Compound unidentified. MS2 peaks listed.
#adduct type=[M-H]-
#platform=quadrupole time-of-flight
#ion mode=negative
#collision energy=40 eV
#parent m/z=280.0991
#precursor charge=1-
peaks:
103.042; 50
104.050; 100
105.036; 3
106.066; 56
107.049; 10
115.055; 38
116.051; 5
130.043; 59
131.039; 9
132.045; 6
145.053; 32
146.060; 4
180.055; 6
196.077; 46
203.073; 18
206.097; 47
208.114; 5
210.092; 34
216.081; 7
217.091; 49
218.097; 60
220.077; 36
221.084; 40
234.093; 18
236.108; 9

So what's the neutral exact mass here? 281.1052. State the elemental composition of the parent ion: C17H14NO3-. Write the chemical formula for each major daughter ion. 218.097 C16H12N-, 130.043 C9H6O-, 104.050 C7H6N-. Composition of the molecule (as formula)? C17H15NO3. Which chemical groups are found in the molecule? carboxylic acid; amide; benzene ring. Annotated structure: Cc1ccc(NC(=O)C2Cc3ccccc32)cc1C(=O)O.
